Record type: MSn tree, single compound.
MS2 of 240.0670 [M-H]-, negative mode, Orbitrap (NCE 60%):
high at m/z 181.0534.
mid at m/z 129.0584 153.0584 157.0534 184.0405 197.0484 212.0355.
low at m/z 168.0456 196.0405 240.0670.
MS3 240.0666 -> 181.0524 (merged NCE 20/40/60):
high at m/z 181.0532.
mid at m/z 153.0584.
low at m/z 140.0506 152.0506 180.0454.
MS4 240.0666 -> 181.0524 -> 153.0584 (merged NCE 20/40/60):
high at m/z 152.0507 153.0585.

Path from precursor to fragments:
C14H10NO3- -(C2H3O2)-> C12H7NO- -(CO)-> C11H7N-
- Formula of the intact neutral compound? C14H11NO3
- Is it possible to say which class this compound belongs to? Indoles and derivatives
- Suggested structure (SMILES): COC(=O)c1cc(O)c2[nH]c3ccccc3c2c1
- Which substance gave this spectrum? Clausine E
- Natural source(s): Clausena excavata, Clausena anisata, Clausena harmandiana and others
